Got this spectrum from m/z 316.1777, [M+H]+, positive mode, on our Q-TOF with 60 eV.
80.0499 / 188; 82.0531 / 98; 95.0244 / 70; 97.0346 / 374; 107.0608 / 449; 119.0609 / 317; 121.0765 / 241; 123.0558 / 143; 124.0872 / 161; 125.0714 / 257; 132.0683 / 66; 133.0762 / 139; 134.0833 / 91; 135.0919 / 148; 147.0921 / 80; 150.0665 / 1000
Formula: C16H21N5O2
Smiles: O=C(Nc1cc(C)c(C)nn1)C1CCOC1c1nccn1CC
